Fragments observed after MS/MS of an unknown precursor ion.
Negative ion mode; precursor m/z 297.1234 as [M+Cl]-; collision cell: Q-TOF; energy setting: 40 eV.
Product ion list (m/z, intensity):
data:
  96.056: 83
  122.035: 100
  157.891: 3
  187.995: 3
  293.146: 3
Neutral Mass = 262.1542
Precursor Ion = C12H18ClN6O-
Formula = C12H18N6O
Rdbe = 7
Smiles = Cc1cn[nH]c1NC(=O)Nc1cnn(CC(C)C)c1
Name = 1-(4-methyl-1H-pyrazol-5-yl)-3-[1-(2-methylpropyl)-1H-pyrazol-4-yl]urea
